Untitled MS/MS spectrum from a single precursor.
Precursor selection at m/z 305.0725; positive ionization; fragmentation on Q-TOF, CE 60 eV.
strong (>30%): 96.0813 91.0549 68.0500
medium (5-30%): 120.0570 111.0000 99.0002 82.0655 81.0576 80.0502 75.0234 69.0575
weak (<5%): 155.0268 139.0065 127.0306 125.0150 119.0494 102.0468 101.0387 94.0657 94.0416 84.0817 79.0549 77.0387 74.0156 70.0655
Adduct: [M+H]+
Formula: C12H17ClN2O3S
Groups: tertiary amine; sulfonamide; benzene ring; pyrrolidine; aryl chloride
Smiles: NS(=O)(=O)C1CCN(CCOc2ccccc2Cl)C1
